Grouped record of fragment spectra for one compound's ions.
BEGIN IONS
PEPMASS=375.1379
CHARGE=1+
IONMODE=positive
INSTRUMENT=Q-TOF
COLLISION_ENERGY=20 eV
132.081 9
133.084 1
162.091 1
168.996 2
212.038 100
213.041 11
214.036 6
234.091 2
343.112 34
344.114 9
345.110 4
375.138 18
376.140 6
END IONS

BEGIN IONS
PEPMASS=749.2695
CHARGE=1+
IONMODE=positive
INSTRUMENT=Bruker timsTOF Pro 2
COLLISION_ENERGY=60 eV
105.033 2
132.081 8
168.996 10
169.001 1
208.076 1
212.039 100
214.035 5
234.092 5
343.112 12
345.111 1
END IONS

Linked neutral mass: 374.1306 from 375.1379 as [M+H]+, 374.1311 from 749.2695 as [2M+H]+
Top-ranked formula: C19H22N2O4S. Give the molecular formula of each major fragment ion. from the [M+H]+ precursor, 343.112 C18H19N2O3S+; 212.038 C9H10NO3S+; 132.081 C9H10N+. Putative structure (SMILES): COC1Cc2ccccc2N(C(=O)c2cccc(S(=O)(=O)N(C)C)c2)C1.
